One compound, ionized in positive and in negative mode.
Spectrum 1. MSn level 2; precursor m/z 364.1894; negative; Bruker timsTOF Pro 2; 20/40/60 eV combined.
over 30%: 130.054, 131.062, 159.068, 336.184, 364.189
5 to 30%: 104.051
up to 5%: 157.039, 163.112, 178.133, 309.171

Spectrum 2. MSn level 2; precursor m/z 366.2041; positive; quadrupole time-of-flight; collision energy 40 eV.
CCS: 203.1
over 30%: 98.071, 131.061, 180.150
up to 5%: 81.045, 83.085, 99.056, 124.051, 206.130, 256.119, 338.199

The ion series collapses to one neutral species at 365.1967 from 364.1894 as [M-H]-; 365.1968 from 366.2041 as [M+H]+.
What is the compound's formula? C19H23N7O
Fragment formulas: from the [M+H]+ precursor, 206.130 C11H16N3O+, 180.150 C10H18N3+, 131.061 C8H7N2+, 98.071 C4H8N3+, 83.085 C6H11+
Candidate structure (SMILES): Cn1nc(C2CCCCC2)cc1NC(=O)Cc1ccc(-n2cnnn2)cc1
